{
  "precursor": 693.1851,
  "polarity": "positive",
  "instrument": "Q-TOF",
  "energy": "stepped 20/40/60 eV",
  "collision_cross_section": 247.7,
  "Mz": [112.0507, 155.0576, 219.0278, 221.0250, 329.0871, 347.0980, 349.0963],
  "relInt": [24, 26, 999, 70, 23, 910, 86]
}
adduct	[2M+H]+
neutral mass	346.0900
formula	C16H15FN4O2S
smiles	Cc1sc(C(=O)NCCc2n[nH]c(=O)[nH]2)cc1-c1ccc(F)cc1
